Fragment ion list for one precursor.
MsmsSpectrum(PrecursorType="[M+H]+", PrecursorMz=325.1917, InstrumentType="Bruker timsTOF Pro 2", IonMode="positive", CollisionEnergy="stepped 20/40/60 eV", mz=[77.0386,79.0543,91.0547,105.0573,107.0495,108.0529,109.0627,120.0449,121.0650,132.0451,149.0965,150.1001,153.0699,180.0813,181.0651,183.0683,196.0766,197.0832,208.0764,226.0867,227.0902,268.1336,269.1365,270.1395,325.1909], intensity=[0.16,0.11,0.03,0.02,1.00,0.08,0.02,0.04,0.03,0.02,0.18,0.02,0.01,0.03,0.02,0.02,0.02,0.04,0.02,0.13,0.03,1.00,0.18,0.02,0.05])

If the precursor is [M+H]+, then M = 325.1917 - 1.0073 = 324.1844 Da.
Searched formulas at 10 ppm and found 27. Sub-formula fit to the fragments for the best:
C17H25FN2O3 -1.5 ppm, 52%
C20H24N2O2 +2.0 ppm, 89%
C15H25ClN6 +4.6 ppm, 86%
C13H21FN8O +6.7 ppm, 50%
Going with C20H24N2O2 here - most fragments fit it, +2.0 ppm off, RDBE 10.
Top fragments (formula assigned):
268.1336 C17H18NO2+, loss of C3H7N
226.0867 C14H12NO2+, loss of C6H13N
149.0965 C10H13O+, loss of C10H12N2O
107.0495 C7H7O+, loss of C13H18N2O
77.0386 C6H5+, loss of C14H20N2O2; phenyl
Substructure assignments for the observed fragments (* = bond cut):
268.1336 *C(=O)c1ccc(NCc2ccccc2OC(C)C)cc1
226.0867 *Oc1ccccc1CNc1ccc(C(*)=O)cc1
149.0965 *Cc1ccccc1OC(C)C
107.0495 *Cc1ccccc1O*
So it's CC(C)Oc1ccccc1CNc1ccc(C(=O)NC2CC2)cc1, which fits C20H24N2O2.
